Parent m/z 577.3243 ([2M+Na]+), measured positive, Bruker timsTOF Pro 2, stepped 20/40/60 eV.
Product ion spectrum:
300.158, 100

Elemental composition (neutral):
C16H23NO3
Which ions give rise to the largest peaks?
300.158 C16H23NNaO3+
